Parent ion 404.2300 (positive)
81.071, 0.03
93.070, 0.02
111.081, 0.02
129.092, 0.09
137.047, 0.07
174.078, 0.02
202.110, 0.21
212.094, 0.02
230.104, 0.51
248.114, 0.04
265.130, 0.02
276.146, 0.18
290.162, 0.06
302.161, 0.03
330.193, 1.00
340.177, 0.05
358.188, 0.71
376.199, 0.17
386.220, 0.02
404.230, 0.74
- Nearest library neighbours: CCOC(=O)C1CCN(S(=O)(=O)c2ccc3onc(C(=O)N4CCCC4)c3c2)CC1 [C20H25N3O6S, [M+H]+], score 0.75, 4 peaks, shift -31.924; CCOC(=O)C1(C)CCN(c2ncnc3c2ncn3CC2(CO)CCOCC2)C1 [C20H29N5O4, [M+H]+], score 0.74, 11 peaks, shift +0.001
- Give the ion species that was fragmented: [M+H]+
- Neutral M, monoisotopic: 403.2220
- Formula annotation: C20H29N5O4
- What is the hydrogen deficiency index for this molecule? 9
- Output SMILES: CCOC(=O)C1CCCN(c2ncnc3c2ncn3CC(CO)C2CCOC2)C1
- Instrument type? Bruker timsTOF Pro 2
- Collision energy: 40 eV
- CCS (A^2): 200.4
